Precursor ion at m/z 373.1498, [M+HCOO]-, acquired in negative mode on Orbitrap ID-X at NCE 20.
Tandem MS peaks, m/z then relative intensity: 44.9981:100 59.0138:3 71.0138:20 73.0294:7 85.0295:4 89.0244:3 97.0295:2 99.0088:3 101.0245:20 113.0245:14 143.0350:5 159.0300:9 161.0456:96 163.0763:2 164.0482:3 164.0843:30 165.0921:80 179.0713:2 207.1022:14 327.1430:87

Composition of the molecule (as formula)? C16H24O7. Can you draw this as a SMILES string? c1(C)cc(O)c(C(C)C)cc1OC1OC(CO)C(O)C(O)C1O. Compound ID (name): Zataroside B.
